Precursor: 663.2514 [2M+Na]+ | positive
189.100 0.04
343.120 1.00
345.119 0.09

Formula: C15H20N4O2S
Fragments: 189.100 C9H14N2NaO+
Smiles: c1(C(C)NC(=O)NCc2c(C)cc(C)nc2OC)nccs1
Instrument: Bruker timsTOF Pro 2
Collision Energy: 20/40/60 eV combined
Ccs: 254.0
